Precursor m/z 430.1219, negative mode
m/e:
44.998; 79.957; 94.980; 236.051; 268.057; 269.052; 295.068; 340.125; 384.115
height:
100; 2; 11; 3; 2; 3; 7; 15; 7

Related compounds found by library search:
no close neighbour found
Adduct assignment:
[M+HCOO]-
Formulas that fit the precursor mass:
C20H17F2N3O3 (-0.3 ppm), C21H21FNO3P (-1.6 ppm), C14H18F2N7O2P (+2.4 ppm); 60 CHNOPSFCl formulas within 5 ppm
Formula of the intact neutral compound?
C20H17F2N3O3
Assign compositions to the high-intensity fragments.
384.115 C20H16F2N3O3-, 340.125 C19H16F2N3O-, 44.998 CHO2-
IHD?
13
Superclass/class:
Phenylquinolines
Can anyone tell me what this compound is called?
Sarafloxacin
SMILES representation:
O=C(O)c1cn(-c2ccc(F)cc2)c2cc(N3CCNCC3)c(F)cc2c1=O
Instrument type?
Orbitrap ID-X
CE:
merged NCE 15/20/60
